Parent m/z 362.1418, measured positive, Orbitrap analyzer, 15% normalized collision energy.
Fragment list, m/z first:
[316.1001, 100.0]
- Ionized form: [M+H]+
- What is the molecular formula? C19H23NO4S
- What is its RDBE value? 9
- What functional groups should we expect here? ester; imide; thiophene
- Compound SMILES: CCOC(=O)c1c(N2C(=O)C3CC(C)=C(C)CC3C2=O)sc(C)c1C
